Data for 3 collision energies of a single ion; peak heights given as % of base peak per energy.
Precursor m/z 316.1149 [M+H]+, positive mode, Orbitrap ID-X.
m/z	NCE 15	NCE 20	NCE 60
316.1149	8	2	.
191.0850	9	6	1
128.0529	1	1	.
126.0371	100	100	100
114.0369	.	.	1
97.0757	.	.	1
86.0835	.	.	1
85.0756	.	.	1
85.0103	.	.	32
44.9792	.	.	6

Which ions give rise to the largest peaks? 126.0371 C6H8NS+. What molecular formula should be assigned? C13H21N3O2S2. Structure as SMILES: Cc1nc(C)c(CN2CCN(S(=O)(=O)C3CC3)CC2)s1.
